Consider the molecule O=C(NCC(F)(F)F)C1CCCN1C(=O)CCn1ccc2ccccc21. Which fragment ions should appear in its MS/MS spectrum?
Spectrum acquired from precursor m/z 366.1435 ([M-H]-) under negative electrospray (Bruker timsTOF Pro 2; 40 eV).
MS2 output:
103.9958=0.026 = C3F2NO-
116.0506=1.000 = C8H6N-
138.0567=0.072 = C7H8NO2-
152.0705=0.022 = C8H10NO2-
195.0749=0.071 = C7H10F3N2O-
249.0862=0.098 = C10H12F3N2O2-
CCS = 183.7
